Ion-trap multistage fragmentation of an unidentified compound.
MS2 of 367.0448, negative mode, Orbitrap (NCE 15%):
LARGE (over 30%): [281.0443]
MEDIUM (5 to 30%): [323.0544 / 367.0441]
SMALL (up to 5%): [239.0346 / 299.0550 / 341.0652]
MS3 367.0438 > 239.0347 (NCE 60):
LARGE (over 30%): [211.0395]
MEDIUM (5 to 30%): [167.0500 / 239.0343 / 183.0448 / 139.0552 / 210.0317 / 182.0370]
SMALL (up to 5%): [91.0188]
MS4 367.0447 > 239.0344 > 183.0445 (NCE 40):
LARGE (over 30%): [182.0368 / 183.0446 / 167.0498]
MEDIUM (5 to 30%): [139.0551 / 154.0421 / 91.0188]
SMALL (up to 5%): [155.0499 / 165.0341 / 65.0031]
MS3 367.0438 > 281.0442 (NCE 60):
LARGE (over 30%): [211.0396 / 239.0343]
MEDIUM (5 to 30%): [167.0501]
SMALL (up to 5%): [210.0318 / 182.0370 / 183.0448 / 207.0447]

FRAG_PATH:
C19H11O8- -(C5H4O4)-> C14H7O4- -(C2O2)-> C12H7O2-
C19H11O8- -(C3H2O3)-> C16H9O5-
Question: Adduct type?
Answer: [M-H]-
Question: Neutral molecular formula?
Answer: C19H12O8
Question: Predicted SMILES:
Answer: CC(=O)Oc1cccc2c1C(=O)c1c(OC(C)=O)cc(C(=O)O)cc1C2=O
Question: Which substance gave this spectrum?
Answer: Diacerein
